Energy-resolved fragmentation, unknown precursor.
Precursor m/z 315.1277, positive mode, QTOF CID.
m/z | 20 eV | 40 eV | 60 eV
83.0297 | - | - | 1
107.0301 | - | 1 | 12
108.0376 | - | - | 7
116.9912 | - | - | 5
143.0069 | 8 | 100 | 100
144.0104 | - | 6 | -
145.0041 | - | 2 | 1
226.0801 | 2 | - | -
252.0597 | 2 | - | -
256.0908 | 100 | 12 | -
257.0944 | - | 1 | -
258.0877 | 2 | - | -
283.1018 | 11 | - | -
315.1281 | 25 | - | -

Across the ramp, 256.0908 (C13H16ClFNO+) is the base peak at the low end and 143.0069 (C7H5ClF+) at the high end.
- Ion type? [M+H]+
- Which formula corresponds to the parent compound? C15H20ClFN2O2
- Please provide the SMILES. CNC(=O)C1(COC)CCCN1Cc1ccc(F)c(Cl)c1
- Structure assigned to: 1-[(3-chloro-4-fluorophenyl)methyl]-2-(methoxymethyl)-N-methylpyrrolidine-2-carboxamide
